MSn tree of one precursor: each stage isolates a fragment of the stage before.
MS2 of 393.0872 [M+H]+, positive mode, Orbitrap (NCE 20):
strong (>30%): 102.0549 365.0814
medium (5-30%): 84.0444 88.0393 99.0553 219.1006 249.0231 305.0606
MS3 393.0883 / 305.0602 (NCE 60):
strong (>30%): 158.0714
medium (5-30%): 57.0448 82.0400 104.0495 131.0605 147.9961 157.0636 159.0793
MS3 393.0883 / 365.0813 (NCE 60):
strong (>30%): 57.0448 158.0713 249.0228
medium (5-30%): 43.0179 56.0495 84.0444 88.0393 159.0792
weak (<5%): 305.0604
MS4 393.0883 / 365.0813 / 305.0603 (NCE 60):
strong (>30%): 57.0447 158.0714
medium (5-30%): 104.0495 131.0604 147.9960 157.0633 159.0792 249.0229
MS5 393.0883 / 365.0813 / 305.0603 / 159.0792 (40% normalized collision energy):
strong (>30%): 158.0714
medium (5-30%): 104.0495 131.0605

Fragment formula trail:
C16H15ClFN6O3+, minus N2 gives C16H15ClFN4O3+
Candidate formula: C16H14ClFN6O3
What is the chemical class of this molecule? Azoles / Tetrazoles
Give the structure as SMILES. NC(CC(=O)O)Cn1nnc(-c2ccc(Oc3ncc(Cl)cc3F)cc2)n1
